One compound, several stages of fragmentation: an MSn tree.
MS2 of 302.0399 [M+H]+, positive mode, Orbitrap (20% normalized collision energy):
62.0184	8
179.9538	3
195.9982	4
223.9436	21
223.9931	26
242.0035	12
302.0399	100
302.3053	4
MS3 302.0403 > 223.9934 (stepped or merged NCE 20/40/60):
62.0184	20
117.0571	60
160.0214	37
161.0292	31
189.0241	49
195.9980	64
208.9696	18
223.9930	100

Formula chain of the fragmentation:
C16H13ClNOS+ -(C6H6)-> C10H7ClNOS+
Formula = C16H12ClNOS
Smiles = Cn1c(=O)c(Sc2ccccc2)c(Cl)c2ccccc21
